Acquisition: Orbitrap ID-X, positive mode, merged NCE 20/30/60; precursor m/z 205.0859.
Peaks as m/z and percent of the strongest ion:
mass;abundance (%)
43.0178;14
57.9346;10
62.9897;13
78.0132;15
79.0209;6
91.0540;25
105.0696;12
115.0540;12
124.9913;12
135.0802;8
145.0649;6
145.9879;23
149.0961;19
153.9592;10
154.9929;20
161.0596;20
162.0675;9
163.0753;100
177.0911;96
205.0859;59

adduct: [M+H-H2O]+
neutral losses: CO (carbon monoxide) to 177.0911
formula: C12H14O4
class: Organoheterocyclic compounds > Azaphilones
smiles: CC1=CC2=C(C)C(=O)C(C)(O)C(O)C2=CO1
